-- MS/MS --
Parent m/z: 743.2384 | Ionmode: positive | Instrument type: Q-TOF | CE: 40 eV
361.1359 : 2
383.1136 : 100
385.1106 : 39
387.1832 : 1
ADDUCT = [2M+Na]+
FORMULA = C19H21ClN2O3
RDBE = 10
